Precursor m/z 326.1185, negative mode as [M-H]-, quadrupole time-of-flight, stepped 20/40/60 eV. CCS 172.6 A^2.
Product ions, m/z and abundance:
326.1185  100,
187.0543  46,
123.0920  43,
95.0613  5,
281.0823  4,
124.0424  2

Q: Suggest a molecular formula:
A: C14H21N3O4S
Q: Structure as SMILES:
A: CCn1nc(C)c(S(=O)(=O)NC(COC)c2ccco2)c1C
